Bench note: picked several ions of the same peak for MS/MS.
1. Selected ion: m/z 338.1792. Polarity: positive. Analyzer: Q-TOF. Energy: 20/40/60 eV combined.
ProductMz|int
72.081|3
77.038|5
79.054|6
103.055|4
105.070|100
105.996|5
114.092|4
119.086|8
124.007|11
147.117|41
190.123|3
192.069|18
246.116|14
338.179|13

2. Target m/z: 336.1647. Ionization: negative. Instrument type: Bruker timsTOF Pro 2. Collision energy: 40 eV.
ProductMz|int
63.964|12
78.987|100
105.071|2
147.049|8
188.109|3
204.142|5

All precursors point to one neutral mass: 337.1719 from 338.1792 as [M+H]+; 337.1720 from 336.1647 as [M-H]-.
Proposed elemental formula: C18H27NO3S
Exercise: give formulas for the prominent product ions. from the [M+H]+ precursor, 246.116 C11H20NO3S+; 192.069 C7H14NO3S+; 147.117 C11H15+; 124.007 C2H6NO3S+; 119.086 C9H11+
What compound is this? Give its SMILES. C(C)(C)(CNC(=O)CS(=O)(=O)C1CCCC1)c1ccc(C)cc1
